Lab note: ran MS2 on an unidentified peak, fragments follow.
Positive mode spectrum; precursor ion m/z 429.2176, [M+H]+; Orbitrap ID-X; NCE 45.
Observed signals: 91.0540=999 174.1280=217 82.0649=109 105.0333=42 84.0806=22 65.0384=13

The [M+H]+ assignment implies a neutral mass of 429.2176 - 1.0073 = 428.2103 Da.
Mass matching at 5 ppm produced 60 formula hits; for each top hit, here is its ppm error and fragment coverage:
C27H28N2O3 +0.8 ppm, 100%
C20H28N8OS -0.8 ppm, 100%
C21H34Cl2N4O -1.5 ppm, 100%
Tie-break: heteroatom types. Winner C27H28N2O3 (+0.8 ppm, RDBE 15); runner-up C20H28N8OS needs more element kinds.
Formulas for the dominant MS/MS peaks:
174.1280 C12H16N+, loss of C15H13NO3
105.0333 C7H5O+, loss of C20H24N2O2; benzoyl
91.0540 C7H7+, loss of C20H22N2O3; benzyl/tropylium
82.0649 C5H8N+, loss of C22H21NO3
Possible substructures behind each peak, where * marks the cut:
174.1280 *C1CCN(Cc2ccccc2)CC1
105.0333 *C(=O)c1ccccc1
91.0540 *Cc1ccccc1
82.0649 *C1CCN(*)CC1
Hit: AdipoRon, C27H28N2O3, O=C(COc1ccc(C(=O)c2ccccc2)cc1)NC1CCN(Cc2ccccc2)CC1
Which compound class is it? Benzene and substituted derivatives / Benzophenones
